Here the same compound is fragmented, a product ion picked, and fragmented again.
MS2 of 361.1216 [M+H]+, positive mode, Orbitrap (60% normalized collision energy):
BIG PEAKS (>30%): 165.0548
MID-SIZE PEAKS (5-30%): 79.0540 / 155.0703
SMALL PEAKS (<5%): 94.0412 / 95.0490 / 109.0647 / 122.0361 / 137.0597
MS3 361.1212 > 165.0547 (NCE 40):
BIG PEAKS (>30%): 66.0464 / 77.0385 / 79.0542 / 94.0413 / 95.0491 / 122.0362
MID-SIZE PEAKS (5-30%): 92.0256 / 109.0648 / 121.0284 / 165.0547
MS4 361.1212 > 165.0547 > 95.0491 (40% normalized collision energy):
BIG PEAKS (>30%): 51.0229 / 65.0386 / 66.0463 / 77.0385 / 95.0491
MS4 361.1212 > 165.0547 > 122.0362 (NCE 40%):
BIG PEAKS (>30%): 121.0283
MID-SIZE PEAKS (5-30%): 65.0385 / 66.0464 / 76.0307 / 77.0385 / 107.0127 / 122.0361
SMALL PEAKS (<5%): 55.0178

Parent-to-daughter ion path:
C18H21N2O4S+ -(C9H12N2OS)-> C9H9O3+ -(C3H2O2)-> C6H7O+
C18H21N2O4S+ -(C9H12N2OS)-> C9H9O3+ -(C2H3O)-> C7H6O2+
{"formula": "C18H20N2O4S", "class": "Methoxybenzenes", "smiles": "COc1ccc(C(=O)Nc2sc3c(c2C(N)=O)CCCC3)cc1OC"}
